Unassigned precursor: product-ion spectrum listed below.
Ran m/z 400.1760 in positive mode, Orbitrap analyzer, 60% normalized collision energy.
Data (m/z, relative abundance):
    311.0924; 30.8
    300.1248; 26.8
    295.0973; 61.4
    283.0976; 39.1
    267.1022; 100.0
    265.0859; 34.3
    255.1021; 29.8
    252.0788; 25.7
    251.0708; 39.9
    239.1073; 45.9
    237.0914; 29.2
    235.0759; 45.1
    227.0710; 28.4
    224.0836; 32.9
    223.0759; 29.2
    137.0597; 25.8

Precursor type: [M+H]+. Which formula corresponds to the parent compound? C22H25NO6. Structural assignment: COc1cc2c(c(OC)c1OC)-c1ccc(OC)c(=O)cc1C(NC(C)=O)CC2. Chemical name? colchicine. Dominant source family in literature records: Colchicaceae.
